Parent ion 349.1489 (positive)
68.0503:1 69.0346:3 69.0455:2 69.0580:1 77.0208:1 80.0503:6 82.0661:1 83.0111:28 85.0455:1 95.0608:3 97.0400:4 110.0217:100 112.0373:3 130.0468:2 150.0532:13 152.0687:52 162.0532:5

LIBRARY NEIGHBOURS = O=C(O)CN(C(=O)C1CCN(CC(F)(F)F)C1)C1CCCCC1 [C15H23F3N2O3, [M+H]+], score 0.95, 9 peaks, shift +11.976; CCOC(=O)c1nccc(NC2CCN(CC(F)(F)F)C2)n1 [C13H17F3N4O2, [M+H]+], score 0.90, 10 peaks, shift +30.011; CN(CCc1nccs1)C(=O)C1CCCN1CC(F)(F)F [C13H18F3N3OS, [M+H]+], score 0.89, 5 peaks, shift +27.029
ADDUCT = [M+H]+
FORMULA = C14H19F3N4O3
SMILES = C1(OCc2nc(C)no2)CN(C(=O)C2CCN(CC(F)(F)F)C2)C1
INSTRUMENT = Bruker timsTOF Pro 2
COLLISION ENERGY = 60 eV
CCS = 177.2
